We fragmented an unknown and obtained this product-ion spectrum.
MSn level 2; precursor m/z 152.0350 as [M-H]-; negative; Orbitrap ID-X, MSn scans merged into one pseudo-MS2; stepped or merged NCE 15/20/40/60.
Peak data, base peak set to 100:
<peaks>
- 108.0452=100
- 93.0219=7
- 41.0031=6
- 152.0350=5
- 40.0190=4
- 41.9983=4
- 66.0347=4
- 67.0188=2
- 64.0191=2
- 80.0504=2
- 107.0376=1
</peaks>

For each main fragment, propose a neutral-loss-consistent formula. 108.0452 C6H6NO-, 93.0219 C5H3NO-, 41.9983 CNO-
What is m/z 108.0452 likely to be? C6H6NO-
Informative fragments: 41.9983 = cyanate
Suggest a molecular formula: C7H7NO3
Double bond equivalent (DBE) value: 5
Can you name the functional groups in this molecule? carboxylic acid; pyridine
Canonical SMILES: Cc1cc(C(=O)O)[nH]c(=O)c1
